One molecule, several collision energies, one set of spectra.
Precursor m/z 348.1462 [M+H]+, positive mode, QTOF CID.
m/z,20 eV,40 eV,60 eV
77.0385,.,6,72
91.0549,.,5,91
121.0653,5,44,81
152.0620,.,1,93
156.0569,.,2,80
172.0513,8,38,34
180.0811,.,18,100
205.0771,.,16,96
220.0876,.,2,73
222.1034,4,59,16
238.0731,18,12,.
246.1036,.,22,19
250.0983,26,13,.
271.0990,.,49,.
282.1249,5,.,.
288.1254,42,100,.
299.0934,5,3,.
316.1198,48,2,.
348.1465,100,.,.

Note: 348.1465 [C19H18N5O2+] is the top peak at low CE, replaced by 180.0811 [C13H10N+] once the energy is high.
FRAGMENTS	316.1198 C18H14N5O+; 288.1254 C17H14N5+; 271.0990 C17H11N4+; 238.0731 C12H8N5O+; 180.0811 C13H10N+; 156.0569 C9H6N3+; 121.0653 C8H9O+; 91.0549 C7H7+
FORMULA	C19H17N5O2
SMILES	COC(C(=O)Nc1ccc(-n2cc(C#N)c(N)n2)cc1)c1ccccc1
NAME	(2R)-N-[4-(3-amino-4-cyano-1H-pyrazol-1-yl)phenyl]-2-methoxy-2-phenylacetamide
